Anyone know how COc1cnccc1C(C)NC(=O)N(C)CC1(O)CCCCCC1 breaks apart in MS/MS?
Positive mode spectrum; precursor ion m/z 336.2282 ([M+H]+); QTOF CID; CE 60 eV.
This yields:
94.0295:148[C5H4NO+] 95.0372:923[C5H5NO+] 106.0659:217[C7H8N+] 108.0450:447[C6H6NO+] 109.0527:177[C6H7NO+] 110.0606:352[C6H8NO+] 121.0407:536 136.0638:310[C7H8N2O+] 136.0766:423[C8H10NO+] 137.0793:511 164.0587:864[C8H8N2O2+] 179.0824:999[C9H11N2O2+]
Collision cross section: 189.2
